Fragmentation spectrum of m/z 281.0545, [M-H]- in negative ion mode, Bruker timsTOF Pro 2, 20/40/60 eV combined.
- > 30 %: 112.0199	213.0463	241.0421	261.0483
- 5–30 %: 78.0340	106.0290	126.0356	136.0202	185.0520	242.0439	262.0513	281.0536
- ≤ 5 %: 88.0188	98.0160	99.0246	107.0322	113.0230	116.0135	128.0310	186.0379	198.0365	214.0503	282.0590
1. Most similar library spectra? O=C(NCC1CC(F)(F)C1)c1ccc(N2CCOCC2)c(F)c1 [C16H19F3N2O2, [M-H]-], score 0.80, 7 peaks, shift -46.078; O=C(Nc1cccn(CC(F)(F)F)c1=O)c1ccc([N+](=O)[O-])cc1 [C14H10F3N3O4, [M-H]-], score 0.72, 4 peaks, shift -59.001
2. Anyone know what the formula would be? C13H9F3N2O2
3. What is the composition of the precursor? C13H8F3N2O2-
4. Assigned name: N-(2,4-difluorophenyl)-2-(5-fluoro-2-oxo-1,2-dihydropyridin-1-yl)acetamide
5. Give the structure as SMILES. O=C(Cn1cc(F)ccc1=O)Nc1ccc(F)cc1F
